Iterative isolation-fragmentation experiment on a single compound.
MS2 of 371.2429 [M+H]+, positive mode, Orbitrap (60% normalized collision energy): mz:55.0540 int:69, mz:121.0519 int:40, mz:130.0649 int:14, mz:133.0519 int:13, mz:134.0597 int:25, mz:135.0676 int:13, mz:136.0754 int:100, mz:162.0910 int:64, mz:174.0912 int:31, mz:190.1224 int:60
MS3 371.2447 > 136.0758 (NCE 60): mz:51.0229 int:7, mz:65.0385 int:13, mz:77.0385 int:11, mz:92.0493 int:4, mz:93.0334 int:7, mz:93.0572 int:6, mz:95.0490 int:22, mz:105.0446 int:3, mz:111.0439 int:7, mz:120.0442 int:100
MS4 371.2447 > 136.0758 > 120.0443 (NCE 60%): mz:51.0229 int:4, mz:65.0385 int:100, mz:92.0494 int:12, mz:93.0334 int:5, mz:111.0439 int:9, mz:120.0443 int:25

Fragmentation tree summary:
C21H31N4O2+ -(C13H21N3O)-> C8H10NO+ -(CH4)-> C7H6NO+
Formula	C21H30N4O2
Smiles	COc1ccccc1N1CCC(NC2CC(Cn3cccn3)CC2O)CC1
